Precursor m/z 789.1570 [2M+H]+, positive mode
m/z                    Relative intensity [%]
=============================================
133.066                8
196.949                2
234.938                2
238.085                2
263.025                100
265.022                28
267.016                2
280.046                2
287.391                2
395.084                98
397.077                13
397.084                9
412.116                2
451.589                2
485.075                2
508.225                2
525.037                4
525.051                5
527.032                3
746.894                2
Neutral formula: C18H19ClN2O4S
What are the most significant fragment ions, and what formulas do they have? 263.025 C9H12ClN2O3S+; 133.066 C9H9O+
Which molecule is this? 1-[(3-chloro-4-methanesulfonylphenyl)methyl]-3-(2-methyl-2,3-dihydro-1-benzofuran-3-yl)urea
Write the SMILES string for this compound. CC1Oc2ccccc2C1NC(=O)NCc1ccc(S(C)(=O)=O)c(Cl)c1
Which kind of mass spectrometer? Bruker timsTOF Pro 2
Collision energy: 20 eV
Collision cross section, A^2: 287.4
